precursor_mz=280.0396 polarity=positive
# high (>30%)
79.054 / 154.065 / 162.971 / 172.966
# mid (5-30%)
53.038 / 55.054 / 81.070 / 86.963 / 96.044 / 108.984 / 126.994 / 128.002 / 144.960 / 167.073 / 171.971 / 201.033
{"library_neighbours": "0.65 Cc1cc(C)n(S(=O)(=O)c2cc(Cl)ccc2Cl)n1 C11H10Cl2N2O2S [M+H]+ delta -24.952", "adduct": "[M+H-H2O]+", "formula": "C13H13Cl2N3O", "fragments": "144.960 C6H3Cl2+; 108.984 C6H2Cl+; 55.054 C4H7+; 53.038 C4H5+", "smiles": "C1(O)(Cc2cn(-c3ccc(Cl)c(Cl)c3)nn2)CCC1", "instrument": "Orbitrap ID-X", "collision_energy": "NCE 60"}
